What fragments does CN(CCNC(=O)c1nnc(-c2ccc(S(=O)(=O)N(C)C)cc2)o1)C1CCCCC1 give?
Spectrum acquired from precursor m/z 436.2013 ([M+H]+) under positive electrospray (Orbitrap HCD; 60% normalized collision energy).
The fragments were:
55.054 37 C4H7+
58.065 54 C3H8N+
69.992 7
73.076 9 C3H9N2+
83.085 40 C6H11+
101.071 100 C4H9N2O+
183.149 21 C10H19N2O+
254.059 21 C10H12N3O3S+
